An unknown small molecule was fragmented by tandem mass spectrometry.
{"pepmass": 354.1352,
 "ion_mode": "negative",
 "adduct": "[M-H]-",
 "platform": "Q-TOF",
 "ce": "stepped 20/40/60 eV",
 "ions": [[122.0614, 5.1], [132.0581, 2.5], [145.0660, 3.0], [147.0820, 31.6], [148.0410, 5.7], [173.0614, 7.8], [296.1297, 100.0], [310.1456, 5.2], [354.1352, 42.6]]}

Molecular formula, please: C20H21NO5. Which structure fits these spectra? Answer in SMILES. O=C(O)COc1cccc(CNC(=O)CC2CCOc3ccccc32)c1.
